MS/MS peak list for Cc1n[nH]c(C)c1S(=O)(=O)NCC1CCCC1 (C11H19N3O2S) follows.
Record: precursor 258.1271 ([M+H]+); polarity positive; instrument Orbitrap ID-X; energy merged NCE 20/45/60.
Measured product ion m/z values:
>30%: 97.0759,258.1271
5-30%: 42.0338,54.0338,55.0542,95.0602,111.0552,159.0223,176.0489
<5%: 56.0494,83.0854,96.0681,141.0117
